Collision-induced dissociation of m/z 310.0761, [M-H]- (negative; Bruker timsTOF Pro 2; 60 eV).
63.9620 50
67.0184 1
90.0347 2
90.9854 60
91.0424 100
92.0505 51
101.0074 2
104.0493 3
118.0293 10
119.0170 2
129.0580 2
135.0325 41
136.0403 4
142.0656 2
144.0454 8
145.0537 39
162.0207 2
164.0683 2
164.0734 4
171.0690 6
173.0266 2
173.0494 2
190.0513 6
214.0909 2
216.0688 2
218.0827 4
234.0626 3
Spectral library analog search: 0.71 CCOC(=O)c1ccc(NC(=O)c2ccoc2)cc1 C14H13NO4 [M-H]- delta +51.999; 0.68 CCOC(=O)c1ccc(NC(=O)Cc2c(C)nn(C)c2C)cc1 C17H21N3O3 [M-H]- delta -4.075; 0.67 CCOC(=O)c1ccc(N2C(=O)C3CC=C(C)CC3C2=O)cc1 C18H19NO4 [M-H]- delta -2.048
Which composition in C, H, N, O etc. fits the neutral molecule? C14H17NO5S
Give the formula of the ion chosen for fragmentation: C14H16NO5S-
Major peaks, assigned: 135.0325 C7H5NO2-; 92.0505 C6H6N-; 91.0424 C6H5N-; 90.9854 C2H3O2S-; 63.9620 O2S-
Proposed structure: CCOC(=O)c1ccc(NC(=O)C2CCS(=O)(=O)C2)cc1
